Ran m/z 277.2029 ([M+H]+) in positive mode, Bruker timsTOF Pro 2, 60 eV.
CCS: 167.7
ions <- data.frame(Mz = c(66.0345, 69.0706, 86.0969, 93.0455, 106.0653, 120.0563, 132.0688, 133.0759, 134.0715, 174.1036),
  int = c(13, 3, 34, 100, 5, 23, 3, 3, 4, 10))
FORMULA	C15H24N4O
FRAGMENTS	174.1036 C10H12N3+; 134.0715 C7H8N3+; 120.0563 C6H6N3+; 93.0455 C5H5N2+; 86.0969 C5H12N+; 69.0706 C5H9+; 66.0345 C4H4N+
GROUPS	amide; tertiary amine; piperidine; pyrimidine
SMILES	C(NC(=O)c1ccnc(C)n1)C(C)(C)N1CCCCC1
NAME	2-methyl-N-[2-methyl-2-(piperidin-1-yl)propyl]pyrimidine-4-carboxamide
